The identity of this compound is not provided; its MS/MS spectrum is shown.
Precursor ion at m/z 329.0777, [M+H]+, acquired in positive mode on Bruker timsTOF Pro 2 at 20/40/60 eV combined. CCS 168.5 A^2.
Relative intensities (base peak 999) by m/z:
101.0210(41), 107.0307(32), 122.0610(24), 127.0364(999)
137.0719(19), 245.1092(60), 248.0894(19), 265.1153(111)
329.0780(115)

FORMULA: C14H14F2N2O3S
SMILES: COc1cccc(CNS(=O)(=O)Cc2ccc(F)cc2F)n1
